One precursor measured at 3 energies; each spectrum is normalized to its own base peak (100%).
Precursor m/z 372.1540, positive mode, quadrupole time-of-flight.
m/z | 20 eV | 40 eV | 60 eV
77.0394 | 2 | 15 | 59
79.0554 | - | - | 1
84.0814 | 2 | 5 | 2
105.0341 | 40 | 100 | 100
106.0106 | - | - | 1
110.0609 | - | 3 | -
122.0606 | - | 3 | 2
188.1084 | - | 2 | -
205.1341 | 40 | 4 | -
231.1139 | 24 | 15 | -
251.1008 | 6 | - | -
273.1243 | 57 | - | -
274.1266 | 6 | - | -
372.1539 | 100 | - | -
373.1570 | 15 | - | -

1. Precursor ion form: [M+H]+
2. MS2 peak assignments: 273.1243 C15H17N2O3+, 205.1341 C12H17N2O+
3. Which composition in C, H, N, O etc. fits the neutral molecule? C17H20F3N3O3
4. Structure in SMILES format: O=C(CC(=O)N1CCC(NC(=O)c2ccccc2)CC1)NCC(F)(F)F
5. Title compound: N-(1-{2-[(2,2,2-trifluoroethyl)carbamoyl]acetyl}piperidin-4-yl)benzamide
